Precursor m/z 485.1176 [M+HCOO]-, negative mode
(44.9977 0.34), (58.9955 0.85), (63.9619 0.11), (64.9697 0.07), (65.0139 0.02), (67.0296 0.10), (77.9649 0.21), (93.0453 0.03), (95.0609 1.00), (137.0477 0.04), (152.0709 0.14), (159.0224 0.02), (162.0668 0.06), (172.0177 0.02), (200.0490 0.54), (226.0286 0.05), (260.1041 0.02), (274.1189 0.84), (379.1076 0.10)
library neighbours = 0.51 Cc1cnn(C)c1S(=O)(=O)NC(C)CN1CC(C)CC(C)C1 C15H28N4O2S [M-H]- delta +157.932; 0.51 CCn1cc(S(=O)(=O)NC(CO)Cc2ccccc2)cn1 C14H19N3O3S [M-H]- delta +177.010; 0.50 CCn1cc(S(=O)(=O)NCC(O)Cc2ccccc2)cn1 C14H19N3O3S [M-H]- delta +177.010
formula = C18H24N4O5S2
fragments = 274.1189 C14H16N3O3-; 200.0490 C7H10N3O2S-; 95.0609 C5H7N2-; 77.9649 NO2S-; 58.9955 C2H3S-
groups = amide; methoxy; sulfonamide; thioether; benzene ring; pyrazole
smiles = CCn1cc(C(=O)Nc2cc(OC)cc(OC)c2)c(S(=O)(=O)N2CCSCC2)n1
name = N-(3,5-DIMETHOXYPHENYL)-1-ETHYL-3-(THIOMORPHOLINE-4-SULFONYL)-1H-PYRAZOLE-4-CARBOXAMIDE
instrument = Orbitrap ID-X
collision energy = NCE 60%
